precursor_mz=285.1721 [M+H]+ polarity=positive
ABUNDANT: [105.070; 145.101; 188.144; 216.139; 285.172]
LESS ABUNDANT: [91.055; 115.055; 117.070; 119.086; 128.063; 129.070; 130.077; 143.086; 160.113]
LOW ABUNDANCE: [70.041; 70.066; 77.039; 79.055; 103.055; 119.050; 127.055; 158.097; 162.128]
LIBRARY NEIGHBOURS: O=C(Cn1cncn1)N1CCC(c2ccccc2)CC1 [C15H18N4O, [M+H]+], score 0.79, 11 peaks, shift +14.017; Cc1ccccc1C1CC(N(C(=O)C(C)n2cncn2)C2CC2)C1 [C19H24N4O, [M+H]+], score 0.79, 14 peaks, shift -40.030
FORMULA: C16H20N4O
PRECURSOR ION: C16H21N4O+
FRAGMENTS: 216.139 C14H18NO+; 188.144 C13H18N+; 160.113 C11H14N+; 145.101 C11H13+; 130.077 C10H10+; 128.063 C10H8+; 117.070 C9H9+; 105.070 C8H9+
SMILES: Cc1ccccc1C1CCN(C(=O)C(C)n2cncn2)C1
INSTRUMENT: Bruker timsTOF Pro 2
COLLISION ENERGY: 20/40/60 eV combined
CCS: 175.5
